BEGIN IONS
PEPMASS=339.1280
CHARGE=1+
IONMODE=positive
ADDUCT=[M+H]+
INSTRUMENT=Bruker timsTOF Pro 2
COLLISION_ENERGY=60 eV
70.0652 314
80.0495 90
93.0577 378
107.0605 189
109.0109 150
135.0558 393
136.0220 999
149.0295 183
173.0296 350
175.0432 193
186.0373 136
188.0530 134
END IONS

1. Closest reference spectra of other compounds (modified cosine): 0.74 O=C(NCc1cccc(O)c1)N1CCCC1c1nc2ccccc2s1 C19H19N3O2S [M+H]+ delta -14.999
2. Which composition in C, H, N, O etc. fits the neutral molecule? C18H18N4OS
3. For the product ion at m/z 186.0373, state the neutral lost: C7H11N3O
4. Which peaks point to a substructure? 70.0652 = pyrrolinium (proline/pyrrolidine immonium)
5. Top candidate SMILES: O=C(NCc1ccncc1)N1CCCC1c1nc2ccccc2s1
